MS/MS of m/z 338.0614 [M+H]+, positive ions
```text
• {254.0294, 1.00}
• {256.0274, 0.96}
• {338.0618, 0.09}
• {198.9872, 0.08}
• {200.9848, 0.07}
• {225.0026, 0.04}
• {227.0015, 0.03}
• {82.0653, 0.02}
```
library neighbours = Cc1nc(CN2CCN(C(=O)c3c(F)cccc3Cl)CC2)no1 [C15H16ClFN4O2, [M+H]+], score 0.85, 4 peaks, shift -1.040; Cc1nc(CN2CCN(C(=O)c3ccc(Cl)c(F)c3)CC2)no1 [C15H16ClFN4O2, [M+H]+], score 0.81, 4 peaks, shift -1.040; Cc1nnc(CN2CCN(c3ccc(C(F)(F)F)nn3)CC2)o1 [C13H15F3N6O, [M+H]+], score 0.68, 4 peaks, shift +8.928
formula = C13H16BrN5O
fragments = 254.0294 C10H13BrN3+; 225.0026 C9H10BrN2+; 198.9872 C7H8BrN2+
smiles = Cc1noc(CN2CCN(c3ccc(Br)cn3)CC2)n1
instrument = Bruker timsTOF Pro 2
collision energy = 20 eV
ccs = 170.9
